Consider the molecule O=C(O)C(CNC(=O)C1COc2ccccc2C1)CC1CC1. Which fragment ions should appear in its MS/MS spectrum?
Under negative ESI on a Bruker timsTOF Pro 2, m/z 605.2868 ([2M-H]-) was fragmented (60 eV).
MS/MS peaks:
113.060 26
125.060 50
133.065 728
142.087 448
146.061 121
158.061 147
176.071 999
302.139 442
CCS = 241.7
